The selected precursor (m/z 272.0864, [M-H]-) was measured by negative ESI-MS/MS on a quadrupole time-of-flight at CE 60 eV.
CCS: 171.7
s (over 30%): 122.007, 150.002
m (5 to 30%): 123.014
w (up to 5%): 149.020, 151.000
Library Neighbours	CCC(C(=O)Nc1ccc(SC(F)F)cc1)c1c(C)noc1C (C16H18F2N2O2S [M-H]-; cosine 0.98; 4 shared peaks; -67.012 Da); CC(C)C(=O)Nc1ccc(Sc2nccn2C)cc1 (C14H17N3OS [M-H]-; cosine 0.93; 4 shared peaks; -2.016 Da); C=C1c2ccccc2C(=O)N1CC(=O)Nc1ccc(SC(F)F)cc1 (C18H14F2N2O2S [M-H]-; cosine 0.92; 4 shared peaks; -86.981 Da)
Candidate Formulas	C8H14F3N3O4 (+0.1 ppm), C14H15N3OS (+0.3 ppm), C8H18Cl2FN5 (+4.9 ppm), C19H12FN (-6.2 ppm), C10H15N3O6 (-8.8 ppm); 27 CHNOPSFCl formulas within 10 ppm
Formula	C14H15N3OS
Smiles	CC(=O)Nc1ccc(Sc2nc(C)cc(C)n2)cc1
Name	N-{4-[(4,6-dimethylpyrimidin-2-yl)sulfanyl]phenyl}acetamide
